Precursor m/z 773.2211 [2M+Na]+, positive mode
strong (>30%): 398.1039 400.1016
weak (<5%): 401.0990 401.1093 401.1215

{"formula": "C19H19ClFN3O2", "precursor_ion": "C38H38Cl2F2N6NaO4+", "fragments": "398.1039 C19H19ClFN3NaO2+", "instrument": "Bruker timsTOF Pro 2", "collision_energy": "60 eV", "ccs": "263.7"}
